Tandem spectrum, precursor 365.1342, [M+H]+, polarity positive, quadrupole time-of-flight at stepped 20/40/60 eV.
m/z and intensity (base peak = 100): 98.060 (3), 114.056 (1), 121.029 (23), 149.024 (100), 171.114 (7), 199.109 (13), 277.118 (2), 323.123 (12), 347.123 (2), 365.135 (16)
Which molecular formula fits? C17H20N2O7. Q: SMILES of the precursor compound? CC(=O)N(CC(=O)O)CC1CN(C(=O)c2ccc3c(c2)OCO3)CCO1.
